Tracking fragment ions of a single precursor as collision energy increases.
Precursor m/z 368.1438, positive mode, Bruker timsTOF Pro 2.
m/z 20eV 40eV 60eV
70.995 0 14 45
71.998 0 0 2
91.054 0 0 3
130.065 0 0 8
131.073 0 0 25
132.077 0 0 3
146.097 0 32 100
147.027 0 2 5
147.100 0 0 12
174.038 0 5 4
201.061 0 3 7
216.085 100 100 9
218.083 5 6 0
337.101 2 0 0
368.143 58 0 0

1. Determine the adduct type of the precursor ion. [M+H]+
2. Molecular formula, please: C20H21N3O2S
3. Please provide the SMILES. c1(C(=O)NC)ccc(=O)n(Cc2csc(-c3ccc(C(C)C)cc3)n2)c1
4. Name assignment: N-methyl-6-oxo-1-({2-[4-(propan-2-yl)phenyl]-1,3-thiazol-4-yl}methyl)-1,6-dihydropyridine-3-carboxamide
